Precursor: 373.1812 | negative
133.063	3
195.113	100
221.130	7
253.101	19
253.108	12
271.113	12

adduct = [M+HCOO]-
candidate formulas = C16H28N2O3S (+2.8 ppm), C14H30FO5P (+4.6 ppm), C15H27F3O4 (-9.6 ppm); 33 CHNOPSFCl formulas within 10 ppm
formula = C16H28N2O3S
precursor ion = C17H29N2O5S-
fragments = 271.113 C12H19N2O3S-, 253.101 C12H17N2O2S-, 221.130 C12H17N2O2-, 195.113 C10H15N2O2-
smiles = C(=O)(NCCS(=O)C(C)(C)C)C1CCCN(C(=O)C2CC2)C1
instrument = Bruker timsTOF Pro 2
collision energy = 40 eV
ccs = 192.8
